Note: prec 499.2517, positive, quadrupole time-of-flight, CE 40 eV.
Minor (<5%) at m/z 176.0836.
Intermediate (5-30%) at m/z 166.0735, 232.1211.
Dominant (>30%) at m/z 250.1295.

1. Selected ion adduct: [2M+H]+
2. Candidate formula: C11H15N5O2
3. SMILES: CCn1nnc2c(=O)n(CC3(O)CCC3)cnc21
